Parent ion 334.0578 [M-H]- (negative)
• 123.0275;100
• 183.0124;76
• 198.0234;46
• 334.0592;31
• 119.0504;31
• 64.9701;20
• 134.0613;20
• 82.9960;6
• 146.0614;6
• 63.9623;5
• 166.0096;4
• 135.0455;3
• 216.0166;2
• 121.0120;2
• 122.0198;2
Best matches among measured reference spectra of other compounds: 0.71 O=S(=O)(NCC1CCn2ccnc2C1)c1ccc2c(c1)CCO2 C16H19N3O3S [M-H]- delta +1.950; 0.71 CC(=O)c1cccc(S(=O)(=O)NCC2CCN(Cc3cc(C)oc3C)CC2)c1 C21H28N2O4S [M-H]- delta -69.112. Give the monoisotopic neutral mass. 335.0650. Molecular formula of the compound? C16H17NO3S2. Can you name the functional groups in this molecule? ketone, sulfonamide, benzene ring, thiophene. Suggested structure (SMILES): CC(=O)c1cccc(S(=O)(=O)NCC2(c3cccs3)CC2)c1. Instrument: Orbitrap ID-X. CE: NCE 45%.
